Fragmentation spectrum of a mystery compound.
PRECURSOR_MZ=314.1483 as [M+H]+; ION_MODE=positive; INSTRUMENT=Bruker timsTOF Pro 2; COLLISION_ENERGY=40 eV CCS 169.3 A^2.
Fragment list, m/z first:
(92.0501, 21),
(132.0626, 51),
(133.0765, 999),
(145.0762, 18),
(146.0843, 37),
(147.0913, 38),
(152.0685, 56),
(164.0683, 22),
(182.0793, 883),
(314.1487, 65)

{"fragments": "182.0793 C7H11F3NO+; 152.0685 C6H9F3N+; 147.0913 C9H11N2+; 133.0765 C8H9N2+; 132.0626 C6H8F2N+", "formula": "C15H18F3N3O", "smiles": "Cc1ccc2ncc(CN3CCC(O)(C(F)(F)F)CC3)n2c1"}
